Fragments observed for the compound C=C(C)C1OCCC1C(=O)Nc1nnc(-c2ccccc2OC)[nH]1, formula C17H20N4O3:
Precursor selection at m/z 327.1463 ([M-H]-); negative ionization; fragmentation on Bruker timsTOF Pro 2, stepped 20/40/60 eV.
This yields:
327.1472 100
174.0548 34
189.0783 31
201.0423 12
118.0296 9
297.1377 7
215.0577 4
200.0338 3
Collision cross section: 184.1
